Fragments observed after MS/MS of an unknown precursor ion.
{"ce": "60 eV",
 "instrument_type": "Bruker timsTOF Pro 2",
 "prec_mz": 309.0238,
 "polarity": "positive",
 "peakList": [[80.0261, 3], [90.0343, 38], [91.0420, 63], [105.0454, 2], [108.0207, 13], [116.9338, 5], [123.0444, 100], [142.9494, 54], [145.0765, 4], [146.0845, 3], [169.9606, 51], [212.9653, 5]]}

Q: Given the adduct [M+H]+, what is the neutral mass? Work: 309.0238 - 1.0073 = 308.0165 Da.
Allowing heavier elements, C13H13BrN2O2 fits at +1.6 ppm (RDBE 8).
Formulas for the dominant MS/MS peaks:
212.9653 C7H6BrN2O+, loss of C6H8O
169.9606 C6H5BrN+, loss of C7H9NO2
123.0444 C7H7O2+, loss of C6H7BrN2
108.0207 C6H4O2+, loss of C7H10BrN2
91.0420 C6H5N+, loss of C7H9BrNO2
90.0343 C6H4N+, loss of C7H10BrNO2
The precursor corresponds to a C13H13BrN2O2 species with structure Cc1cnc(NC(=O)c2ccc(CC)o2)c(Br)c1.
